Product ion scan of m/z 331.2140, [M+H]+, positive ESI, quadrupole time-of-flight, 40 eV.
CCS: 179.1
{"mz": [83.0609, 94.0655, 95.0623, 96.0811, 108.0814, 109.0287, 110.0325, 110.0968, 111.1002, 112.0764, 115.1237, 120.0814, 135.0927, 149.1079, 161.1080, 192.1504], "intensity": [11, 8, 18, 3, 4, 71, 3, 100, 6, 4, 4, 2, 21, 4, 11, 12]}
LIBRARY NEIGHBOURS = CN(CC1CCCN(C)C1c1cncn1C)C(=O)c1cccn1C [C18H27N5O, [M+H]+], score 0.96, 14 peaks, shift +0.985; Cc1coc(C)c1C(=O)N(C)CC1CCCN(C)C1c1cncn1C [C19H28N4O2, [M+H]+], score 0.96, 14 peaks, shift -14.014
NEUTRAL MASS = 330.2056
CANDIDATE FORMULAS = C18H26N4O2 (+3.5 ppm), C13H27ClN8 (+6.1 ppm), C17H30O6 (+7.5 ppm); 19 CHNOPSFCl formulas within 10 ppm
FORMULA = C18H26N4O2
RDBE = 8
SMILES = Cc1occc1C(=O)N(C)CC1CCCN(C)C1c1cncn1C
NAME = N,2-dimethyl-N-{[(2R,3S)-1-methyl-2-(1-methyl-1H-imidazol-5-yl)piperidin-3-yl]methyl}furan-3-carboxamide
